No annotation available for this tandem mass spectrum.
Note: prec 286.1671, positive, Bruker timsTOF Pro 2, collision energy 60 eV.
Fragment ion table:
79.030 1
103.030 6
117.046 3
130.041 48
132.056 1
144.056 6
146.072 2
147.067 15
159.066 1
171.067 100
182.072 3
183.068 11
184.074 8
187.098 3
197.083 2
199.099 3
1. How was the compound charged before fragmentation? [M+H]+
2. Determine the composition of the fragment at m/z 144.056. C8H6N3+
3. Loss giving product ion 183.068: C5H13NO
4. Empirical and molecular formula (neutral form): C15H19N5O
5. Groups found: amide, aniline nitrogen, pyridine, pyrrolidine
6. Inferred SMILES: CC(C)C(=O)N1CCC(Nc2ccc3nccnc3n2)C1
7. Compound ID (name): 2-methyl-1-[3-({pyrido[2,3-b]pyrazin-6-yl}amino)pyrrolidin-1-yl]propan-1-one
